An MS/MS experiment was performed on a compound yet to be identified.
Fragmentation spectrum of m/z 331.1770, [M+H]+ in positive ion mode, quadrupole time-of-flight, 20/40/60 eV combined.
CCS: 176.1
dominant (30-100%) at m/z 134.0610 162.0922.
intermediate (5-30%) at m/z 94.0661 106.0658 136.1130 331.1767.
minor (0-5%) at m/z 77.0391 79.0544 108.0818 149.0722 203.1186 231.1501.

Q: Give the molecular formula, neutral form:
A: C17H22N4O3
Q: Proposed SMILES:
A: c1n[nH]cc1OC1COCC1NC(=O)c1ccn(C)c1C1CCC1
